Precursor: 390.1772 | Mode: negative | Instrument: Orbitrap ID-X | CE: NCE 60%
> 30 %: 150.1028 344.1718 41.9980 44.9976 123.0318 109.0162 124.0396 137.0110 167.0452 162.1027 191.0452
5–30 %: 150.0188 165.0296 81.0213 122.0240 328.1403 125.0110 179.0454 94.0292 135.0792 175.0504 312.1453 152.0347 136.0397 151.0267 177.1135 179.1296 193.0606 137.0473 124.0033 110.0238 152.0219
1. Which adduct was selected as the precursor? [M+HCOO]-
2. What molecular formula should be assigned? C17H23N5O3
3. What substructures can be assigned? amide, methoxy, pyridine, piperidine
4. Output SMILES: CCc1nc(C2CCN(C(=O)c3ccc(OC)nc3OC)CC2)n[nH]1
5. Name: 3-[4-(5-ETHYL-4H-1,2,4-TRIAZOL-3-YL)PIPERIDINE-1-CARBONYL]-2,6-DIMETHOXYPYRIDINE
